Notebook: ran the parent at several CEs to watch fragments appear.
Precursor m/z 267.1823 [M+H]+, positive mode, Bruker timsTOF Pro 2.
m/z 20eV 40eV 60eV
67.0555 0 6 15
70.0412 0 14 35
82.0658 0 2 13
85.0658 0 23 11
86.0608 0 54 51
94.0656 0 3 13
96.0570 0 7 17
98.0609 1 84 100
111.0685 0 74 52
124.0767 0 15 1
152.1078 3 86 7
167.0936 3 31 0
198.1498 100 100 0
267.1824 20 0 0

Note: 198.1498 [C11H20NO2+] is the top peak at low CE, replaced by 98.0609 [C5H8NO+] once the energy is high.
- Annotated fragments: 198.1498 C11H20NO2+; 167.0936 C7H11N4O+; 152.1078 C9H14NO+; 124.0767 C7H10NO+; 111.0685 C4H7N4+; 98.0609 C5H8NO+; 96.0570 C4H6N3+; 94.0656 C6H8N+
- What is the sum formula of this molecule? C13H22N4O2
- Top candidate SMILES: CCOC1CC(CN2CCOCC2c2nc[nH]n2)C1
